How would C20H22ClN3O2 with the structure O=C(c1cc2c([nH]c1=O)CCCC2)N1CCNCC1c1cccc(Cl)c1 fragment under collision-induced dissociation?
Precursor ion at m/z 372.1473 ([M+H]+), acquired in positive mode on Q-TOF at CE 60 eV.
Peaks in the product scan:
77.0387 6
79.0543 5
91.0545 7
93.0701 14
103.0544 9
106.0283 6
115.0541 3
118.0650 2
120.0810 15
125.0153 3
130.0654 11
142.0526 3
148.0405 2
148.0760 14
157.0759 6
175.0869 61
176.0710 100
219.1131 8
